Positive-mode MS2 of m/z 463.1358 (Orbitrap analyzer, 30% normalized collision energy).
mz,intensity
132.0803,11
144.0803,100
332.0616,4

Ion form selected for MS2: [M+H]+. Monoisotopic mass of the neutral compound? 462.1283. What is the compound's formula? C22H26N2O5S2. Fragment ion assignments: 332.0616 C13H18NO5S2+, 144.0803 C10H10N+, 132.0803 C9H10N+. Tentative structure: COc1ccc(S(=O)(=O)C2CS(=O)(=O)CC2NCCc2c[nH]c3ccccc23)cc1C.
